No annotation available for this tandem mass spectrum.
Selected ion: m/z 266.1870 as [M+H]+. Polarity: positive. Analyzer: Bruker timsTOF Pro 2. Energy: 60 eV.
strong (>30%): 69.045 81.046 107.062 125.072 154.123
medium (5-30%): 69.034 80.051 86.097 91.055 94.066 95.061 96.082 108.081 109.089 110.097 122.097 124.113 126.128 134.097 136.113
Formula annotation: C14H23N3O2
What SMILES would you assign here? CC1(C)CN(CC(O)Cn2cccn2)C2COCC21
